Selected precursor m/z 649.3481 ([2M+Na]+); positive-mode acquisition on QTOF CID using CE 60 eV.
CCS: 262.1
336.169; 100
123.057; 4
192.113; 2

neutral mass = 313.1790
formula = C18H23N3O2
precursor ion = C36H46N6NaO4+
groups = amide, benzene ring, pyrrolidine, pyrazole
smiles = CCOc1ccc(C2CCCN2C(=O)c2cc(C)n(C)n2)cc1
